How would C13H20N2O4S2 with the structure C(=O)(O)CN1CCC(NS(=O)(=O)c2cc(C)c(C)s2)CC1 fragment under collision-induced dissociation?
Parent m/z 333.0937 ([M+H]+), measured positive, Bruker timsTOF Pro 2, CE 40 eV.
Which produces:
strong (>30%): 88.0402 96.0814 114.0556 114.0920 142.0869
medium (5-30%): 68.0508 82.0659 83.0618 83.0738 85.0658 111.0273 124.0763 127.0218 129.0668 140.0705 174.9890
